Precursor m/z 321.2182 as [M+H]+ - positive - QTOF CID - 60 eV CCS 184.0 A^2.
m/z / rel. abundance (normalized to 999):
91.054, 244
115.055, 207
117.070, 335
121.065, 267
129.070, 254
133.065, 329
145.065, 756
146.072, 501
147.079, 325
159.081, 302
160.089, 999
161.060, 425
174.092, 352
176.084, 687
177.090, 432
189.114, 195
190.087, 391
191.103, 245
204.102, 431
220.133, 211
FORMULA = C18H28N2O3
SMILES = COc1cc2c(cc1OC)CCN(CCC(=O)NC(C)C)CC2
